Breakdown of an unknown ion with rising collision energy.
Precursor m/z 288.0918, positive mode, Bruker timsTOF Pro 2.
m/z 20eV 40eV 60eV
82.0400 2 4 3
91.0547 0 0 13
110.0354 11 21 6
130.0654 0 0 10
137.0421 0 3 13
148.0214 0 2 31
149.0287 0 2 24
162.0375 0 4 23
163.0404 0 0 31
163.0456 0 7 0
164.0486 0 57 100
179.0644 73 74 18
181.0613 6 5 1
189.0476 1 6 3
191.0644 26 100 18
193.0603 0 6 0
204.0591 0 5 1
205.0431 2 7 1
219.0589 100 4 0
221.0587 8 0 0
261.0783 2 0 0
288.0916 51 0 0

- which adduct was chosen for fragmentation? [M+H]+
- Note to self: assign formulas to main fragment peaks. 219.0589 C11H11N2OS+, 191.0644 C10H11N2S+, 179.0644 C9H11N2S+, 162.0375 C9H8NS+, 149.0287 C8H7NS+, 148.0214 C8H6NS+, 110.0354 C4H4N3O+
- Molecular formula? C13H13N5OS
- Enter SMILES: Cc1cc(C)c2nc(NC(=O)Cn3cncn3)sc2c1
